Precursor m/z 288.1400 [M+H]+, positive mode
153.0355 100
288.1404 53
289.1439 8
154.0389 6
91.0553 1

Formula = C17H18FNO2
Fragments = 153.0355 C8H6FO2+
Name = 2-fluoro-4-methoxy-N-(3-phenylpropyl)benzamide
Smiles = c1ccc(CCCNC(=O)c2ccc(OC)cc2F)cc1
Instrument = Bruker timsTOF Pro 2
Collision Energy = 20 eV
Ccs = 161.6
